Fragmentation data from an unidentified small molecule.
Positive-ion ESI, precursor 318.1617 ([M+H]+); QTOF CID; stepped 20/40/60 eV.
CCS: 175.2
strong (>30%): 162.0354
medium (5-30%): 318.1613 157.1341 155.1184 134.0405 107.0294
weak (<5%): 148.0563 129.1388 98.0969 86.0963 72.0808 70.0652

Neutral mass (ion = [M+H]+): 318.1617 - 1.0073 = 317.1544 Da.
Only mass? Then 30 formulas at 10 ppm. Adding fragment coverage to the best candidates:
C8H22F2N7O2P +1.1 ppm, 72%
C17H20FN3O2 +1.5 ppm, 100%
C12H21ClFN7 +4.2 ppm, 74%
C12H23N5O3S +7.1 ppm, 84%
C17H20FN3O2 accounts for the largest share of fragment intensity and is selected (+1.5 ppm, RDBE 9).
So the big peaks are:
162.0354 C9H5FNO+, loss of C8H16N2O
157.1341 C8H17N2O+, loss of C9H4FNO
155.1184 C8H15N2O+, loss of C9H6FNO
134.0405 C8H5FN+, loss of C9H16N2O2
The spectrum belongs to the C17H20FN3O2 compound CCCN1CCCN(C(=O)c2cc3c(F)cccc3[nH]2)CC1=O.
